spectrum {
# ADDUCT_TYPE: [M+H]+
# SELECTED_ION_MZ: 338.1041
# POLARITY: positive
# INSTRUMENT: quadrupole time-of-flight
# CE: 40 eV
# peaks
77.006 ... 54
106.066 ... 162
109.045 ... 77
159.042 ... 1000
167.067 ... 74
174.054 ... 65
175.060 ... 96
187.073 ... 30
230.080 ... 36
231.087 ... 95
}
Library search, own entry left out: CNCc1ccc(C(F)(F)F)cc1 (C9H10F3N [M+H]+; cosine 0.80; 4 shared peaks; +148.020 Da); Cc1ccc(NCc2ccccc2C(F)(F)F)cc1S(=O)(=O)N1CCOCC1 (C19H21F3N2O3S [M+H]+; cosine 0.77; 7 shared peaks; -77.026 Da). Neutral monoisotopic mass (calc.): 337.0959. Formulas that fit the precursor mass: C12H13ClFN9 (+0.5 ppm), C14H18F3NO3S (+2.6 ppm), C11H17ClF5N3O (-3.6 ppm), C17H15N5OS (-8.6 ppm); 77 CHNOPSFCl formulas within 10 ppm. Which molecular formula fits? C14H18F3NO3S. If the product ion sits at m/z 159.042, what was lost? C6H13NO3S. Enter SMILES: CC(C)S(=O)(=O)C(C)C(=O)NCc1ccc(C(F)(F)F)cc1.
